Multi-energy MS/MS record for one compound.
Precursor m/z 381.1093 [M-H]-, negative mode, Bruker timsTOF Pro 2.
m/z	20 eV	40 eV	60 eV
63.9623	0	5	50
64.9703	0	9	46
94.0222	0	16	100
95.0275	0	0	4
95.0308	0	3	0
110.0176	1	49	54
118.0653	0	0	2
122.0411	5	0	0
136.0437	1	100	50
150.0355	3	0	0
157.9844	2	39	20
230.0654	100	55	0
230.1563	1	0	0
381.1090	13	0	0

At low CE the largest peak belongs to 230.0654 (C10H13FNO2S-); by high CE, 94.0222 (C6H3F-) is largest.
1. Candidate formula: C18H20F2N2O3S
2. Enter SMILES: c1cc(S(=O)(=O)N(CC)CC)cc(C(=O)NCc2ccc(F)cc2)c1F
